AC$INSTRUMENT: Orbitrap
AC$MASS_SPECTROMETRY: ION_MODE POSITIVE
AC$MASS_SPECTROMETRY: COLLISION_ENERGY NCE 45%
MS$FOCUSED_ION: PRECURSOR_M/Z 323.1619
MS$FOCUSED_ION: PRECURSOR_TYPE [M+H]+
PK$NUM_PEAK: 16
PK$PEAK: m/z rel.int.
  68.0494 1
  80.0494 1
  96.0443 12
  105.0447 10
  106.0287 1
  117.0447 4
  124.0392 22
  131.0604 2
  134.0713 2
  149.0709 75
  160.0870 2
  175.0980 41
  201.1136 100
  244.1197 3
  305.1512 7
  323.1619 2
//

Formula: C17H18N6O
Groups: amide; aniline nitrogen; pyridine; pyrimidine
Smiles: Cc1nc(NCCNC(=O)c2ccccn2)cc(-n2cccc2)n1
